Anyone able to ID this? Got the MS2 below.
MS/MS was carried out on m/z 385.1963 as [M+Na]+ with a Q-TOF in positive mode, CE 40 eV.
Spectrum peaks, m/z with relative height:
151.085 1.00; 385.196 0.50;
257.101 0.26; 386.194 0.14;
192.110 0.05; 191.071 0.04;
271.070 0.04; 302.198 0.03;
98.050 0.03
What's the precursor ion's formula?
C17H26N6NaO3+
Peak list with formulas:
257.101 C11H14N4NaO2+; 192.110 C8H15N3NaO+; 151.085 C6H12N2NaO+
Anyone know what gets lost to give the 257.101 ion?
C6H12N2O
Molecular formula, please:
C17H26N6O3
Rings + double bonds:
8
Functional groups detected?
lactam, aniline nitrogen, urea, piperidine
Structure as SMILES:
CN1CCC(N(C)C(=O)NC2CCCN(c3nccn(C)c3=O)C2)C1=O
